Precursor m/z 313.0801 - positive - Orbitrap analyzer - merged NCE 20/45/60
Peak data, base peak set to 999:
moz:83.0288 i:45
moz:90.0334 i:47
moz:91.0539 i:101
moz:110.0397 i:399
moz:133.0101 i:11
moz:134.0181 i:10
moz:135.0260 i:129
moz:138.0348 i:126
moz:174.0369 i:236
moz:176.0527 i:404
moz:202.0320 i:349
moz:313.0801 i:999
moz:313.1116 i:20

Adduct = [M+H]+
Formula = C17H13FN2OS
Groups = amide; benzene ring; thiazole; aryl fluoride
Smiles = Cc1nc(-c2ccc(C(=O)Nc3ccccc3F)cc2)cs1
